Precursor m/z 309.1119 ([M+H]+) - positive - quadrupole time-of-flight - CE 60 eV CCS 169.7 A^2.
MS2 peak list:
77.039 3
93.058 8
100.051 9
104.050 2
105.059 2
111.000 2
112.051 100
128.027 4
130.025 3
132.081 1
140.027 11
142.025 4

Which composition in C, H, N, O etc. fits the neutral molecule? C14H17ClN4O2. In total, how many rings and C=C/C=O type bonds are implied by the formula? 8. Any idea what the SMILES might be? CC(C)N(C(=O)Cn1ncn(C)c1=O)c1ccc(Cl)cc1.
